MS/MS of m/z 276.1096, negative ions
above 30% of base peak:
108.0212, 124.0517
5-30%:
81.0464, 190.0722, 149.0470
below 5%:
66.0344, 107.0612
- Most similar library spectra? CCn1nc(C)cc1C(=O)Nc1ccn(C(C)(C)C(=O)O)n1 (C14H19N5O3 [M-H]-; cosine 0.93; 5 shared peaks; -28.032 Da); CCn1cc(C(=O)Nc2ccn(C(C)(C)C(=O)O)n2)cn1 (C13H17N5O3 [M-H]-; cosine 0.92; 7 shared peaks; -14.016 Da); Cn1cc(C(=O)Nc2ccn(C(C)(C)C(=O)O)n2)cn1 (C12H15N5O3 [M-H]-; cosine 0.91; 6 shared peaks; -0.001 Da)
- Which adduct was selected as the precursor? [M-H]-
- Formula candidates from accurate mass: C9H19ClF3N3O (0.0 ppm), C8H19F3N3O2P (+0.6 ppm), C10H17F2N5S (-1.4 ppm), C12H15N5O3 (-2.2 ppm); 16 CHNOPSFCl formulas within 10 ppm
- Formula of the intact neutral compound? C12H15N5O3
- Fragment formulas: 190.0722 C8H8N5O-, 124.0517 C5H6N3O-, 108.0212 C4H2N3O-, 81.0464 C4H5N2-
- SMILES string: CC(C)(C(=O)O)n1ccc(NC(=O)c2cc(C)[nH]n2)n1
- Instrument: Bruker timsTOF Pro 2
- Energy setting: 40 eV
- Collision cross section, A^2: 169.1
